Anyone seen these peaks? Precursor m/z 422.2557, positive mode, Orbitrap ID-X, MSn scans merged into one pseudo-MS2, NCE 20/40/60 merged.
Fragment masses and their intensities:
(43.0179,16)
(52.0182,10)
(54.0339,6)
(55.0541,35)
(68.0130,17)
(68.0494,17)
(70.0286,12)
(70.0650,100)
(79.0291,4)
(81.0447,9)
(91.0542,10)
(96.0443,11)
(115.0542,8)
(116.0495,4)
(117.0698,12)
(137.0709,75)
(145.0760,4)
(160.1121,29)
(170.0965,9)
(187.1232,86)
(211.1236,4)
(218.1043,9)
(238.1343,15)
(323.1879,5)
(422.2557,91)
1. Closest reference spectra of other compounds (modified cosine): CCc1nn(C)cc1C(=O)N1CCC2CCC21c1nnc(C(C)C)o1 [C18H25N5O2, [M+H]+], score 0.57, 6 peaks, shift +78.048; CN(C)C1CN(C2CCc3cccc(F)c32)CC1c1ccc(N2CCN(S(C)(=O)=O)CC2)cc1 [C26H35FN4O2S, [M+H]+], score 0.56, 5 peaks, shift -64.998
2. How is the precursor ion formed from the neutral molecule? [M+H]+
3. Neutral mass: 421.2478
4. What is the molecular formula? C24H31N5O2
5. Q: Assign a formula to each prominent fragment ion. 160.1121 C11H14N+; 70.0650 C4H8N+; 68.0494 C4H6N+; 68.0130 C3H2NO+; 55.0541 C4H7+
6. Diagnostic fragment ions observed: 91.0542 = benzyl/tropylium; 70.0650 = pyrrolinium (proline/pyrrolidine immonium)
7. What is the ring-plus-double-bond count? 12
8. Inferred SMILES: O=C(NCC1CC1)c1cc(N2CCC(O)C2)nc(N2CCCC(c3ccccc3)C2)n1
